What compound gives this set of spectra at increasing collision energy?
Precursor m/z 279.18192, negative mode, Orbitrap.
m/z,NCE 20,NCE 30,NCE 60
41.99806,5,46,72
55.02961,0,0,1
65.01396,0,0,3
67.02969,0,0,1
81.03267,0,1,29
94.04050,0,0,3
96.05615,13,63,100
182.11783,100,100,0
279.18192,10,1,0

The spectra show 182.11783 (C10H16NO2-) as the strongest signal at low energy, with 96.05615 (C4H6N3-) taking its place at high energy.
Adduct	[M-H]-
Formula	C14H24N4O2
Smiles	Cn1nccc1NC(=O)NC(C)(CO)C1CCCCC1
